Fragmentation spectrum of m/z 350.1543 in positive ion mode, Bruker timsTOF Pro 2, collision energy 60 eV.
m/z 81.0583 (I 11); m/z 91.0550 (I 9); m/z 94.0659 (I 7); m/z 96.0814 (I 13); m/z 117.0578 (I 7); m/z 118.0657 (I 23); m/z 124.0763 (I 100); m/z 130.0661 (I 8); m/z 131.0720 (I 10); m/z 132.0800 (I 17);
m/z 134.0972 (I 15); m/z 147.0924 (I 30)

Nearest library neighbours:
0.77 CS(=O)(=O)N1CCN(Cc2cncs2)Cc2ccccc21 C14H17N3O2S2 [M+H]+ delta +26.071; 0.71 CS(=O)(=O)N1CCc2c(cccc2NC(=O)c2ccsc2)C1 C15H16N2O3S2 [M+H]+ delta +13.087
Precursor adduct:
[M+H]+
Give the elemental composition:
C17H23N3O3S
Major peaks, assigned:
147.0924 C9H11N2+; 124.0763 C7H10NO+; 118.0657 C8H8N+
Substructure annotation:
tertiary amine, aniline nitrogen, sulfonamide, benzene ring, furan
Structure, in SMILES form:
CN1CCN(Cc2ccc(S(=O)(=O)N(C)C)o2)Cc2ccccc21
Exam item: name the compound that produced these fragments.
N,N-dimethyl-5-[(1-methyl-2,3,4,5-tetrahydro-1H-1,4-benzodiazepin-4-yl)methyl]furan-2-sulfonamide
